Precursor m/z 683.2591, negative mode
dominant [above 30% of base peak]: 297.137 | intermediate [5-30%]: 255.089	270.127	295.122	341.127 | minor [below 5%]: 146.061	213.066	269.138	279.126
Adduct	[2M-H]-
Neutral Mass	342.1328
Formula	C17H18N4O4
Smiles	CC(C)(C(=O)O)n1cc(NC(=O)c2ccc3c(c2)CCC(=O)N3)cn1
Instrument	Bruker timsTOF Pro 2
Collision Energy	60 eV
Ccs	252.6
